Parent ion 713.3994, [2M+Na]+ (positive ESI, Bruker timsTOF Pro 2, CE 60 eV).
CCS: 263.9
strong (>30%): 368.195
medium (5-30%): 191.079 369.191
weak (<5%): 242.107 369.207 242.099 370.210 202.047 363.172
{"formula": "C19H27N3O3", "precursor_ion": "C38H54N6NaO6+", "fragments": "368.195 C19H27N3NaO3+, 191.079 C8H12N2NaO2+", "smiles": "COc1ccc(C2CCN(C(=O)NC3CCN(C(C)=O)CC3)C2)cc1"}
